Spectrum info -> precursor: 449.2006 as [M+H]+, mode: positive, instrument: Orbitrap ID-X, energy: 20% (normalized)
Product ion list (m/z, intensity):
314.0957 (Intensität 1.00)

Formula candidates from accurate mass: C25H28N4O2S (+0.1 ppm), C23H22F2N8 (-0.5 ppm), C23H33N2O3PS (-3.6 ppm), C14H30F2N6O6S (+3.9 ppm); 94 CHNOPSFCl formulas within 5 ppm. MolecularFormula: C25H28N4O2S. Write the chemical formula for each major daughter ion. 314.0957 C16H16N3O2S+. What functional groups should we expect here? amide, thioether, benzene ring, pyridine, pyrimidine. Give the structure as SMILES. C1CCc2c(c(SCC(=O)Nc3c(C)cc(C)cc3C)nc(=O)n2Cc2ccncc2)C1.
